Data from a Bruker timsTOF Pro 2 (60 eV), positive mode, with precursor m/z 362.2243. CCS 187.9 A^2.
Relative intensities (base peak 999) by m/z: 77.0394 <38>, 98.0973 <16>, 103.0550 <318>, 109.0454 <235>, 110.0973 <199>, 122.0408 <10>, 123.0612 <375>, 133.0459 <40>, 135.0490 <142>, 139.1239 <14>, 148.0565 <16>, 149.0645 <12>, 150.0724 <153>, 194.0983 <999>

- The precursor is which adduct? [M+H]+
- Empirical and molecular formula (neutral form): C20H28FN3O2
- Proposed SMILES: CN1CCCC12CCN(C(=O)C(c1cccc(F)c1)N1CCOCC1)C2
